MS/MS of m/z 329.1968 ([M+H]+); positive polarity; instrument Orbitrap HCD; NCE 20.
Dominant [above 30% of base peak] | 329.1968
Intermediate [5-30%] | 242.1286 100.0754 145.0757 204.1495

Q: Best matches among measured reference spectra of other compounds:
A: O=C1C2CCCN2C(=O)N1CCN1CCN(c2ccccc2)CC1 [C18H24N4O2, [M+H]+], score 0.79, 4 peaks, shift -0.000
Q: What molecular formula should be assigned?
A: C18H24N4O2
Q: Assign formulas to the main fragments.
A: 242.1286 C14H16N3O+; 145.0757 C9H9N2+; 100.0754 C5H10NO+
Q: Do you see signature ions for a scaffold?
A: 100.0754 = methylene-morpholinium
Q: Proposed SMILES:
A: O=C(Cn1c(CN2CCOCC2)nc2ccccc21)N1CCCC1
